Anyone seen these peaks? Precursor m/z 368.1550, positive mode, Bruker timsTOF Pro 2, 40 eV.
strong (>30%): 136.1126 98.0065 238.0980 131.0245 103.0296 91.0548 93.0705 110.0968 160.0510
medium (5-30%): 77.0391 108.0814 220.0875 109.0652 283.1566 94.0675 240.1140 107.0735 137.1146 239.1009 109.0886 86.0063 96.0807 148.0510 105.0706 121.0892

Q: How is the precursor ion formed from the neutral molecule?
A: [M+H]+
Q: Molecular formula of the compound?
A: C19H21N5OS
Q: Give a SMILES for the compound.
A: CN(Cc1nccs1)C1CC12CCN(C(=O)c1ccc(C#N)cn1)CC2
